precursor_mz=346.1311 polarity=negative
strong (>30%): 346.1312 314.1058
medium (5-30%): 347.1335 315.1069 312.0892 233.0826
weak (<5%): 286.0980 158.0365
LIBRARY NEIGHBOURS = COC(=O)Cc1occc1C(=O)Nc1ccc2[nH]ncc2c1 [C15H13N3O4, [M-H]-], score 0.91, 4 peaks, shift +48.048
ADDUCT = [M-H]-
NEUTRAL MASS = 347.1382
CANDIDATE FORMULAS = C19H17N5O2 (+0.4 ppm), C13H24F3NO4S (+1.6 ppm), C13H21F4NO5 (+8.0 ppm), C15H23ClFN3O3 (-8.1 ppm), C16H27ClNO3P (-9.6 ppm); 60 CHNOPSFCl formulas within 10 ppm
FORMULA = C19H17N5O2
SMILES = COc1ccccc1-c1nn(C)cc1C(=O)Nc1cccc2cn[nH]c12
INSTRUMENT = Bruker timsTOF Pro 2
COLLISION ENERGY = 20 eV
CCS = 188.2
